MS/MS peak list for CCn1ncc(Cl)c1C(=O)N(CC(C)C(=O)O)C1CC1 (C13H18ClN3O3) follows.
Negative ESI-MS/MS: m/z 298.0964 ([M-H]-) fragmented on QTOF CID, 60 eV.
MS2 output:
mz,intensity,formula
72.973,52,
73.980,9,
100.992,100,C3H2ClN2-
102.011,18,
CCS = 165.3
